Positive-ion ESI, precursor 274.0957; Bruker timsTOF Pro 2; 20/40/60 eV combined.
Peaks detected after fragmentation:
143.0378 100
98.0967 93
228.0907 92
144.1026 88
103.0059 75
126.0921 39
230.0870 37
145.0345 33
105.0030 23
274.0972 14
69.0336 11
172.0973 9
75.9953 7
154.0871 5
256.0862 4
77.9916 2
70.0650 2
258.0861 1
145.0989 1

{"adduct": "[M+H]+", "formula": "C11H16ClN3O3", "smiles": "CCC(NC(=O)C(C)(C)n1cc(Cl)cn1)C(=O)O", "name": "2-[2-(4-chloro-1H-pyrazol-1-yl)-2-methylpropanamido]butanoic acid"}
